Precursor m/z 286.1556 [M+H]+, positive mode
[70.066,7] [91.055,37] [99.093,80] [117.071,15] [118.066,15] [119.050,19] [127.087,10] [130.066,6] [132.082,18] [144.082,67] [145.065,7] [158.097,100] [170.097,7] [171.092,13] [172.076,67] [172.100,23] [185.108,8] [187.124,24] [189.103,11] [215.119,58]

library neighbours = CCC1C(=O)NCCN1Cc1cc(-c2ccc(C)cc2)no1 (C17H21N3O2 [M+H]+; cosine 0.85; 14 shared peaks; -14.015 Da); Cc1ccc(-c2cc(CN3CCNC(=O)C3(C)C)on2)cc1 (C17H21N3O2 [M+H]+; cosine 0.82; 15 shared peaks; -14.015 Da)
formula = C16H19N3O2
smiles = c1(C)ccc(-c2cc(CN3CCNC(=O)C3C)on2)cc1
instrument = Bruker timsTOF Pro 2
collision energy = 40 eV
ccs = 176.5
